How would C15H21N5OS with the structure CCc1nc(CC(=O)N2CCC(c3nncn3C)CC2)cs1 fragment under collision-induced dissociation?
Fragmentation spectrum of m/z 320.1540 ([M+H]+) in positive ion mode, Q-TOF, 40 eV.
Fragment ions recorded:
<peaks>
70.9946[0.02]
82.0646[0.07] [C5H8N+]
84.0549[0.04] [C3H6N3+]
109.0755[0.02] [C6H9N2+]
126.0372[0.24] [C6H8NS+]
150.1024[0.08] [C8H12N3+]
154.0322[0.28] [C7H8NOS+]
165.1130[0.08] [C8H13N4+]
167.1294[1.00] [C8H15N4+]
</peaks>
